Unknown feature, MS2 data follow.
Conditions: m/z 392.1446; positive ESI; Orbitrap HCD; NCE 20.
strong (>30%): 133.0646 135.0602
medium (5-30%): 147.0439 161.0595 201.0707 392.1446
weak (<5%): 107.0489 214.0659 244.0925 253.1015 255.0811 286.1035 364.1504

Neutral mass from [M+H-H2O]+: 392.1446 + 17.0033 = 409.1479 Da.
Accurate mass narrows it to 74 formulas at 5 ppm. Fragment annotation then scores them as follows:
C14H19F4N7O3 -1.6 ppm, 99%
C19H24FN3O4S +1.8 ppm, 99%
C17H29FNO5PS -2.3 ppm, 95%
C24H21F2NO3 -2.6 ppm, 100%
C24H21F2NO3 is favoured by the fragmentation data (-2.6 ppm; RDBE 14).
Main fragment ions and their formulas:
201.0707 C13H10FO+, loss of C11H10FNO
161.0595 C10H9O2+, loss of C14H11F2N
147.0439 C9H7O2+, loss of C15H13F2N
135.0602 C9H8F+, loss of C15H12FNO2
133.0646 C9H9O+, loss of C15H11F2NO
Verdict: Ezetimibe, formula C24H21F2NO3, SMILES O=C1C(CCC(O)c2ccc(F)cc2)C(c2ccc(O)cc2)N1c1ccc(F)cc1.
What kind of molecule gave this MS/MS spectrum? Beta lactams
